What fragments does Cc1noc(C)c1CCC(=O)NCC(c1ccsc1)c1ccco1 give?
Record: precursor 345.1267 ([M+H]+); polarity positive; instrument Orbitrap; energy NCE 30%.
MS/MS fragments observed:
177.037;100% "C10H9OS+", 169.097;16% "C8H13N2O2+", 152.071;8% "C8H10NO2+", 149.042;5% "C9H9S+",
126.037;9% "C6H8NS+", 110.060;10% "C6H8NO+", 109.011;33% "C6H5S+", 93.034;10% "C6H5O+"
